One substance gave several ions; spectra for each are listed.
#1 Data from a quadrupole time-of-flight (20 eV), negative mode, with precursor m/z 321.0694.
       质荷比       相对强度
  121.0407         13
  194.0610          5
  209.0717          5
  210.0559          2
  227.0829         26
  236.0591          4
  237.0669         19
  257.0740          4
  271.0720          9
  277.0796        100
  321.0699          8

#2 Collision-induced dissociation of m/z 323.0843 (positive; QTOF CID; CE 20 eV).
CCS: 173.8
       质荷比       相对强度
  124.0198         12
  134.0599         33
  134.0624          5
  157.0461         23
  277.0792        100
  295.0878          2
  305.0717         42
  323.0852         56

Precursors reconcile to 322.0767 from 321.0694 as [M-H]-; 322.0770 from 323.0843 as [M+H]+.
Formula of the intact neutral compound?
C15H12F2N2O4
What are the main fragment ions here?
from the [M-H]- precursor, 277.0796 C14H11F2N2O2-; 271.0720 C14H11N2O4-; 237.0669 C14H9N2O2-; 227.0829 C13H11N2O2-; 121.0407 C6H5N2O-
Suggested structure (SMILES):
O=C(NCc1ccccc1OC(F)F)c1ccc(C(=O)O)nc1
What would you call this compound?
5-({[2-(difluoromethoxy)phenyl]methyl}carbamoyl)pyridine-2-carboxylic acid
